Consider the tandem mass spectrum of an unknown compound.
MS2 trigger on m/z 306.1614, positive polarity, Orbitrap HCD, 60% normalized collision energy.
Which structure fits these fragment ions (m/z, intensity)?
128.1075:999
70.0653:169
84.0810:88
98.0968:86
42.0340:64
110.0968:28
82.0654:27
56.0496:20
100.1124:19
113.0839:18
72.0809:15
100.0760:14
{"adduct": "[M+H]+", "formula": "C16H20FN3O2", "smiles": "c1cc(-c2noc(C(C)N3CCOC(C)C3)n2)cc(C)c1F"}
